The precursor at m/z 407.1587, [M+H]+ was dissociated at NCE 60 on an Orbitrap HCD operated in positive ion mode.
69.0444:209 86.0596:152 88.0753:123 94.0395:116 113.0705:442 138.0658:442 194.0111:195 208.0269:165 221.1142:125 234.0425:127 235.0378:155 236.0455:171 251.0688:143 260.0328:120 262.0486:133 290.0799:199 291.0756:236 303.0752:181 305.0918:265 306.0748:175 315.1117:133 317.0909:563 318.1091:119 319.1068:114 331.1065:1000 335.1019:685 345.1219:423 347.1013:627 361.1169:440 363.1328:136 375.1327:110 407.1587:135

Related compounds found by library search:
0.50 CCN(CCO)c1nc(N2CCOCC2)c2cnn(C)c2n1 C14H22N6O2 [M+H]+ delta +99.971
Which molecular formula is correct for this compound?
C18H23ClN6O3
Q: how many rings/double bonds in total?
10
Functional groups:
methoxy; aniline nitrogen; benzene ring; morpholine; aryl chloride
Molecular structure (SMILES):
COc1ccc(Cl)cc1Nc1nc(N2CCOCC2)nc(N2CCOCC2)n1
